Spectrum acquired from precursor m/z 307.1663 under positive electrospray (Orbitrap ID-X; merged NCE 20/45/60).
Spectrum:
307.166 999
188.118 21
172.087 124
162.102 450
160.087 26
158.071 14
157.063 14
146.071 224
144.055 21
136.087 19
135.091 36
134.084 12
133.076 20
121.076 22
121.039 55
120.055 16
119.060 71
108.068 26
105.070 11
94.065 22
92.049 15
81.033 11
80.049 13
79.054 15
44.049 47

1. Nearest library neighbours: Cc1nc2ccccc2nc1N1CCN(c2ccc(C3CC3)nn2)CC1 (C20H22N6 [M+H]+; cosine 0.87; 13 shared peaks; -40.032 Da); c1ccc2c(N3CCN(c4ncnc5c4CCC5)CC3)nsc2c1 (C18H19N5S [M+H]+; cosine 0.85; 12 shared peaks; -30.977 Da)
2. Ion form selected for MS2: [M+H]+
3. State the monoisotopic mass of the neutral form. 306.1593
4. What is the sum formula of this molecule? C17H18N6
5. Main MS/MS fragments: 172.087 C10H10N3+, 162.102 C9H12N3+, 146.071 C8H8N3+, 135.091 C8H11N2+, 119.060 C7H7N2+, 44.049 C2H6N+
6. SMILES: N#Cc1ccc(N2CCN(c3ccc(C4CC4)nn3)CC2)nc1
7. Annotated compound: 6-[4-(6-Cyclopropylpyridazin-3-yl)piperazin-1-yl]pyridine-3-carbonitrile
